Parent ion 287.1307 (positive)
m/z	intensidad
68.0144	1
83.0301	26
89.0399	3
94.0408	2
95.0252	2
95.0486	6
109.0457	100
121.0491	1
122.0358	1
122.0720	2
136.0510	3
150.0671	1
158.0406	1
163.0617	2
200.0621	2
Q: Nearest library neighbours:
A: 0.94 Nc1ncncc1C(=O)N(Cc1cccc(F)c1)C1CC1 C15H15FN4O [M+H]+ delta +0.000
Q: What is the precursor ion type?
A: [M+H]+
Q: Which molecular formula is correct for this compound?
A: C15H15FN4O
Q: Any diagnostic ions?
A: 109.0457 = fluorobenzyl
Q: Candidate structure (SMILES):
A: Nc1ncncc1C(=O)N(Cc1ccc(F)cc1)C1CC1
Q: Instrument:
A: Bruker timsTOF Pro 2
Q: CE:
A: 60 eV
Q: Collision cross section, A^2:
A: 167.7
